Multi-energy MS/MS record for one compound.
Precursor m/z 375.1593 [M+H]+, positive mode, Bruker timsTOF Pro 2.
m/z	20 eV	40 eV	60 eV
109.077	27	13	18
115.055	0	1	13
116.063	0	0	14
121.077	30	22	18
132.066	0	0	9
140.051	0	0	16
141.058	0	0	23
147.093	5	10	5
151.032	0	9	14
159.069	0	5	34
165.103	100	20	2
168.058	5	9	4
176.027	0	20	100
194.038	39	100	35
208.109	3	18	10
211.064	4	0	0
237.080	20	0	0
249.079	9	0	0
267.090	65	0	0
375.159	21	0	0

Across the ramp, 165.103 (C9H13N2O+) is the base peak at the low end and 176.027 (C10H7ClN+) at the high end.
fragments	267.090 C13H16ClN2O2+, 237.080 C12H14ClN2O+, 208.109 C10H14N3O2+, 194.038 C10H9ClNO+, 176.027 C10H7ClN+, 165.103 C9H13N2O+, 151.032 C9H8Cl+, 147.093 C9H11N2+
formula	C19H23ClN4O2
smiles	C1COC(c2ccnn2C)CC1NC(=O)N1CCc2cccc(Cl)c2C1
